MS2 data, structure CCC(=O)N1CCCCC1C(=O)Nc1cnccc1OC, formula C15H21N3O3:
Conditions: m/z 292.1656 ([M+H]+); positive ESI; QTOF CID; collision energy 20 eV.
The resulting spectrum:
strong (>30%): 140.108 [C8H14NO+] 168.103 [C9H14NO2+]
medium (5-30%): 84.082 [C5H10N+] 125.072 [C6H9N2O+] 236.140 [C12H18N3O2+] 292.167 [C15H22N3O3+]
Ion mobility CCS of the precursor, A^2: 169.3
